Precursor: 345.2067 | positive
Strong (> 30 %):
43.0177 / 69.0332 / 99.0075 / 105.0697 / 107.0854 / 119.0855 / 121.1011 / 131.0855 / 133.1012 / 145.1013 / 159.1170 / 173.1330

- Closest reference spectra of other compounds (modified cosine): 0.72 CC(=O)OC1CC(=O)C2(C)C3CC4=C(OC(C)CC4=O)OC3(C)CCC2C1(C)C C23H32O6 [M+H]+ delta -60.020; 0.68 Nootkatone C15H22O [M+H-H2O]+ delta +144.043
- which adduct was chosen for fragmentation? [M+H]+
- Which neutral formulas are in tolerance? C16H31F3O2S (-0.8 ppm), C21H28O4 (+1.9 ppm), C22H24N4 (-2.0 ppm), C19H30F2OS (+2.6 ppm), C16H29ClN4O2 (+4.4 ppm); 18 CHNOPSFCl formulas within 5 ppm
- Neutral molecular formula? C21H28O4
- Enter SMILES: CC1CC(=O)C2=C(O1)OC1(C)CCC3C(C)(C)C=CC(=O)C3(C)C1C2
- Which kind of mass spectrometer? Orbitrap ID-X
- Energy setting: NCE 60%
